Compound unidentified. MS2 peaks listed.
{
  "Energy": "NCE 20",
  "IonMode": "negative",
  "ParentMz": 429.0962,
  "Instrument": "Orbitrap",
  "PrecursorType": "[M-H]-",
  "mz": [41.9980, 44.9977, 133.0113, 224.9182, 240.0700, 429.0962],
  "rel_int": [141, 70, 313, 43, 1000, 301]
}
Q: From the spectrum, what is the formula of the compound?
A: C21H22N2O4S2
Q: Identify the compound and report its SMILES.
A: O=C(NCCc1ccc(S(=O)(=O)N2CCOCC2)cc1)c1cc2ccccc2s1
